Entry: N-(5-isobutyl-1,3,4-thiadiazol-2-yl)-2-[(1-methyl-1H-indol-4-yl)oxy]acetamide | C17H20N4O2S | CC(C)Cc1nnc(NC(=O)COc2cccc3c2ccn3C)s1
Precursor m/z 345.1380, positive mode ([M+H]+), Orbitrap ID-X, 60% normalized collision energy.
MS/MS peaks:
mass: 160.076 132.081 157.067 158.074 147.068 148.076 75.001 111.091 141.048 43.029 117.057 118.065 170.075 146.060 115.020 84.080
Abund: 1.000 0.979 0.926 0.632 0.542 0.444 0.410 0.294 0.282 0.223 0.211 0.205 0.199 0.181 0.176 0.135
ann: [C10H10NO+] [C9H10N+] [C6H11N3S+] [C6H12N3S+] [C9H9NO+] [C9H10NO+] - - [C6H9N2S+] - [C8H7N+] [C8H8N+] [C7H12N3S+] [C9H8NO+] [C3H5N3S+] -
